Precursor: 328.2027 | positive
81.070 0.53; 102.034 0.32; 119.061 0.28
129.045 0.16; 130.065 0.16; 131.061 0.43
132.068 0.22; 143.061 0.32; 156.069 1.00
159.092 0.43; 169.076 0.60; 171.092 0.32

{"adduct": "[M+H]+", "neutral_mass": "327.1947", "candidate_formulas": "C19H25N3O2 (+2.3 ppm), C9H23F2N9O2 (+3.5 ppm), C11H29N5O4S (+4.3 ppm); 27 CHNOPSFCl formulas within 10 ppm", "formula": "C19H25N3O2", "smiles": "COC(=O)C1CCC(NCc2nc3ccccc3n2C2CC2)CC1", "instrument": "Bruker timsTOF Pro 2", "collision_energy": "60 eV", "ccs": "178.7"}
